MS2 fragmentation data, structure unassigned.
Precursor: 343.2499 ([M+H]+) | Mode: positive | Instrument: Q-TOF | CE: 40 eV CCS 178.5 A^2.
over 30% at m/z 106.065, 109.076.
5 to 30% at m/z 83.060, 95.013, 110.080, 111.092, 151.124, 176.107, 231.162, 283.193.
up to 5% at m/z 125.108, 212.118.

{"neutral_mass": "342.2420", "precursor_ion": "C20H31N4O+", "fragments": "151.124 C9H15N2+; 109.076 C6H9N2+; 106.065 C7H8N+", "formula": "C20H30N4O", "rdbe": "8", "groups": "amide; secondary amine; benzene ring; pyrazole", "name": "2-methyl-N-{4-[({1-[5-methyl-1-(propan-2-yl)-1H-pyrazol-4-yl]ethyl}amino)methyl]phenyl}propanamide", "smiles": "Cc1c(C(C)NCc2ccc(NC(=O)C(C)C)cc2)cnn1C(C)C"}
